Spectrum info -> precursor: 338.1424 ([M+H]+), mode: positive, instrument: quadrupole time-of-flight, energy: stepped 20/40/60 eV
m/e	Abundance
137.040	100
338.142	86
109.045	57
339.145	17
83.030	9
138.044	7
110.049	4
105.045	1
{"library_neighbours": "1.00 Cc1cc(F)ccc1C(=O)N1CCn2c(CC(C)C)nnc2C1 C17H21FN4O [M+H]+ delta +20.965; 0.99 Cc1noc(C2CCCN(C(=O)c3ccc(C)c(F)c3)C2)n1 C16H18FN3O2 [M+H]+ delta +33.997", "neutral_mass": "337.1339", "candidate_formulas": "C18H16FN5O (+3.7 ppm), C13H22F2N3O3P (-4.6 ppm), C12H23F4NO3S (+4.9 ppm); 49 CHNOPSFCl formulas within 10 ppm", "formula": "C18H16FN5O", "precursor_ion": "C18H17FN5O+", "fragments": "137.040 C8H6FO+; 109.045 C7H6F+", "diagnostic_ions": "109.045 = fluorobenzyl", "smiles": "Cc1cc(C(=O)N2CCn3c(nnc3-c3cccnc3)C2)ccc1F"}
